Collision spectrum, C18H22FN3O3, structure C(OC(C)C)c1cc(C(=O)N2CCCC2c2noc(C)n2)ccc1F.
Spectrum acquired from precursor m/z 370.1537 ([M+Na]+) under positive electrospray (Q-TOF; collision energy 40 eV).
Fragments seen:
- 83.0314 : 0.023
- 109.0455 : 0.123
- 137.0407 : 1.000
- 138.0493 : 0.023
- 195.0827 : 0.852
Collision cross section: 196.4
